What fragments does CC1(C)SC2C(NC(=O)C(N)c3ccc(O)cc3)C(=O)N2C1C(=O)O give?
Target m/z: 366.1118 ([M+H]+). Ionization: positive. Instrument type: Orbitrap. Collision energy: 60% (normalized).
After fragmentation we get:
68.0129: 3 [C3H2NO+]; 70.0650: 14 [C4H8N+]; 85.0395: 9 [C3H5N2O+]; 86.0057: 14; 87.0262: 10 [C4H7S+]; 106.0651: 4 [C7H8N+]; 107.0491: 7 [C7H7O+]; 113.0345: 6 [C4H5N2O2+]; 114.0009: 70 [C4H4NOS+]; 114.0371: 100 [C5H8NS+]; 122.0601: 4 [C7H8NO+]; 134.0601: 34 [C8H8NO+]; 137.0057: 8 [C7H5OS+]; 137.0711: 5 [C7H9N2O+]; 142.0323: 4 [C6H8NOS+]; 160.0429: 31 [C6H10NO2S+]; 162.0553: 4 [C9H8NO2+]; 163.0217: 2; 165.0662: 3 [C8H9N2O2+]; 178.0326: 3
